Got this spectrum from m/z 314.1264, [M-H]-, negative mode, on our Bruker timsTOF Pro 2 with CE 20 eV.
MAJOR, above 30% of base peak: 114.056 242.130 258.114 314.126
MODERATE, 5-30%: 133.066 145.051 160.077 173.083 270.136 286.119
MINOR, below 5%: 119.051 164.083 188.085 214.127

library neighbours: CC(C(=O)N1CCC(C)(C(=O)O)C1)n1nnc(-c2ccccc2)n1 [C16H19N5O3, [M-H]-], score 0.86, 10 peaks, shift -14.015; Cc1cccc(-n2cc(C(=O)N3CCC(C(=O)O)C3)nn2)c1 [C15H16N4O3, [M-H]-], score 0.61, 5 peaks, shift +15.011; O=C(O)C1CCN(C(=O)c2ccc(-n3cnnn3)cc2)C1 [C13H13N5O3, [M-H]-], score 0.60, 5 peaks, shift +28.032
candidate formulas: C15H17N5O3 (+1.7 ppm), C15H17F4N3 (-6.9 ppm), C13H27Cl2NO3 (-9.9 ppm); 36 CHNOPSFCl formulas within 10 ppm
formula: C15H17N5O3
fragments: 270.136 C14H16N5O-; 145.051 C7H5N4-; 114.056 C5H8NO2-
smiles: CC(C(=O)N1CCC(C(=O)O)C1)n1nnc(-c2ccccc2)n1
name: 1-[2-(5-phenyl-2H-1,2,3,4-tetrazol-2-yl)propanoyl]pyrrolidine-3-carboxylic acid
